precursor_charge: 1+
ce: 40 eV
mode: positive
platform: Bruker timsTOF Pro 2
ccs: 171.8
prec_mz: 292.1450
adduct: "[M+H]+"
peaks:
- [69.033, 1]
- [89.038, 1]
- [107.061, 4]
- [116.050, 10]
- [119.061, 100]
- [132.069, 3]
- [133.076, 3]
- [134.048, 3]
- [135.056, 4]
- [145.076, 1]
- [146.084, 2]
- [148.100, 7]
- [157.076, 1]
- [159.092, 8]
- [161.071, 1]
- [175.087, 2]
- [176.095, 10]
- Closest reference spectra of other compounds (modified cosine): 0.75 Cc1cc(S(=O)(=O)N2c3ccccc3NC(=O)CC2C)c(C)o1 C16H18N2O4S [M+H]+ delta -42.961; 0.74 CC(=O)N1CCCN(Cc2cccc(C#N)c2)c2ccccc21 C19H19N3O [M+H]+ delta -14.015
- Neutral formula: C18H17N3O
- Can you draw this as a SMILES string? CC1CN(Cc2cccc(C#N)c2)c2ccccc2NC1=O
